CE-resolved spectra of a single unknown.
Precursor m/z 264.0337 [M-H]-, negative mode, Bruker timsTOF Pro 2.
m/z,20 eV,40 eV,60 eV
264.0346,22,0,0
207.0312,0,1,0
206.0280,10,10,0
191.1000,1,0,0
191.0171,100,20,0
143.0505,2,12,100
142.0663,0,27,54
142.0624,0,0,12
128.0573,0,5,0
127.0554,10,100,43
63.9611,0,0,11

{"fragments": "191.0171 C10H7O2S-, 127.0554 C10H7-, 63.9611 O2S-", "formula": "C12H11NO4S", "name": "2-(naphthalene-2-sulfonamido)acetic acid", "smiles": "O=C(O)CNS(=O)(=O)c1ccc2ccccc2c1"}
